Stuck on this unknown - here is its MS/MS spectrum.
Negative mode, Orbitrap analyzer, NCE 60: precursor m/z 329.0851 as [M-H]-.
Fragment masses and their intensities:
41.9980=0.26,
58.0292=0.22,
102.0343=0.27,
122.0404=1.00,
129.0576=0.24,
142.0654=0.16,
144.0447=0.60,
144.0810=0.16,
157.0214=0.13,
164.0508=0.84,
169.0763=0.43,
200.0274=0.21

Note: [M-H]- assumed; M = 329.0851 + 1.0073 = 330.0924 Da.
There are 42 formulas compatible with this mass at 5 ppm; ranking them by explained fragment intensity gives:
C17H16FN2O2P -2.9 ppm, 100%
C18H16ClFN2O -3.5 ppm, 100%
C11H15FN6O3S +4.1 ppm, 97%
C8H14ClF3N8O -2.3 ppm, 94%
Although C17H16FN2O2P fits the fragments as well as C18H16ClFN2O does, the formula is C18H16ClFN2O (-3.5 ppm, RDBE 11).
Annotated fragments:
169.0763 C11H9N2-, loss of C7H6ClFO
144.0810 C10H10N-, loss of C8H5ClFNO
144.0447 C9H6NO-, loss of C9H9ClFN
142.0654 C10H8N-, loss of C8H7ClFNO
129.0576 C9H7N-, loss of C9H8ClFNO
122.0404 C7H5FN-, loss of C11H10ClNO
102.0343 C7H4N-, loss of C11H11ClFNO
58.0292 C2H4NO-, loss of C16H11ClFN
41.9980 CNO-, loss of C17H15ClFN; cyanate
Substructures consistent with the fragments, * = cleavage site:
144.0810 *CCc1ccc2[nH]ccc2c1
142.0654 *CCc1ccc2[nH]ccc2c1
129.0576 *Cc1ccc2[nH]ccc2c1
122.0404 *NCc1ccc(F)c(*)c1
Compound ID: N-[(3-CHLORO-4-FLUOROPHENYL)METHYL]-3-(1H-INDOL-5-YL)PROPANAMIDE; molecular formula C18H16ClFN2O; SMILES O=C(CCc1ccc2[nH]ccc2c1)NCc1ccc(F)c(Cl)c1
